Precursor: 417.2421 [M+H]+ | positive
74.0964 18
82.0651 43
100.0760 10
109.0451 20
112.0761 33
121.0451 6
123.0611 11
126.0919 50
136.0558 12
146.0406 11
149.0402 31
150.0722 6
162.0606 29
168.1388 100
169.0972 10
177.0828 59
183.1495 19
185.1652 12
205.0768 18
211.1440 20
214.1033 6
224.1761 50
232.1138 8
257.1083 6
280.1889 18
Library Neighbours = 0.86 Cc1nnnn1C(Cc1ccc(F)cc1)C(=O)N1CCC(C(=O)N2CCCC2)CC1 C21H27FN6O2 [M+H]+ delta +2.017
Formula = C21H29FN6O2
Precursor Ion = C21H30FN6O2+
Fragments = 168.1388 C10H18NO+, 149.0402 C9H6FO+, 126.0919 C7H12NO+, 112.0761 C6H10NO+, 82.0651 C5H8N+
Smiles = Cc1nnnn1C(Cc1ccc(F)cc1)C(=O)N1CCC(C(=O)N(C)C(C)C)CC1
Instrument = Bruker timsTOF Pro 2
Collision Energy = 40 eV
Ccs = 198.3
